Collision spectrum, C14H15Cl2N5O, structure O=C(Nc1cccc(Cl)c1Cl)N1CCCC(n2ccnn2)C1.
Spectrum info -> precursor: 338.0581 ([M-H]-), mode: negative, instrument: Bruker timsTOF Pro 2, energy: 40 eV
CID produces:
68.026|100 <C2H2N3->
82.066|6 <C5H8N->
123.093|9 <C7H11N2->
149.975|18 <C7HClNO->
159.973|24 <C6H4Cl2N->
185.951|44 <C7H2Cl2NO->
269.024|15
